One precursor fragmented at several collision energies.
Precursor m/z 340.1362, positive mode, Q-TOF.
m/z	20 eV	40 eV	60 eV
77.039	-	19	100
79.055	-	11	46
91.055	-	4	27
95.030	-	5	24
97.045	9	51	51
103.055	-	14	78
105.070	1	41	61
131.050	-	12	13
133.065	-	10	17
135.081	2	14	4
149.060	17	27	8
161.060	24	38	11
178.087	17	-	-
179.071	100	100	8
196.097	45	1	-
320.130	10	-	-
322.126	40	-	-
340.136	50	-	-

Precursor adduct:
[M+H]+
Give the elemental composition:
C17H19F2NO4
Enter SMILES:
COc1cc(C(=O)O)ccc1CCNC(=O)C1CC2(C1)CC2(F)F
Identify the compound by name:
4-[2-({1,1-difluorospiro[2.3]hexan-5-yl}formamido)ethyl]-3-methoxybenzoic acid
